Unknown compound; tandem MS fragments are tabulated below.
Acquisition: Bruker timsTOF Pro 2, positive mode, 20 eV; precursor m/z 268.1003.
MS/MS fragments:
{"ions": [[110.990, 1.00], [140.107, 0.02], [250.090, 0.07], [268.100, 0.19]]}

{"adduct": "[M+H]+", "neutral_mass": "267.0929", "precursor_ion": "C13H18NO3S+", "fragments": "250.090 C13H16NO2S+, 110.990 C5H3OS+", "neutral_losses": "H2O (water) to 250.090", "formula": "C13H17NO3S", "rdbe": "6", "groups": "carboxylic acid, amide, piperidine, thiophene", "smiles": "C(CC1CCCN(C(=O)c2ccsc2)C1)C(=O)O"}
